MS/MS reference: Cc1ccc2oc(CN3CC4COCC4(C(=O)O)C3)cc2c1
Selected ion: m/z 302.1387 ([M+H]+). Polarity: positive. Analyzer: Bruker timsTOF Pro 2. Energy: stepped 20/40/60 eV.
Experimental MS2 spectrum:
5-30%: 91.0548,115.0546 | above 30% of base peak: 145.0655
